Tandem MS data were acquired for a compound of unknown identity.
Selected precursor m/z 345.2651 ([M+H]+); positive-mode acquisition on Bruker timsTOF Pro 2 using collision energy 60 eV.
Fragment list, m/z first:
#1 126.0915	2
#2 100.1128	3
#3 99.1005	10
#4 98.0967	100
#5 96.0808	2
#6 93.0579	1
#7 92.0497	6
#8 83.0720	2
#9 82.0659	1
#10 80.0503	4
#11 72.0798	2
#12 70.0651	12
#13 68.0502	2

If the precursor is [M+H]+, then M = 345.2651 - 1.0073 = 344.2578 Da.
Accurate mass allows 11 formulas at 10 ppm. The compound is C20H32N4O (+0.6 ppm, 7 rings plus double bonds).
Breaking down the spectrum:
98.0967 C6H12N+, loss of C14H21N3O
92.0497 C6H6N+, loss of C14H27N3O
80.0503 C5H6N+, loss of C15H27N3O
70.0651 C4H8N+, loss of C16H25N3O
Bond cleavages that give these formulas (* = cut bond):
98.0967 *CN(CC)C1CC1
92.0497 *Cc1ccccn1
80.0503 *c1ccccn1
These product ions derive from CCN(CC(=O)N1CCCC(N(C)Cc2ccccn2)CC1)C1CC1, molecular formula C20H32N4O.
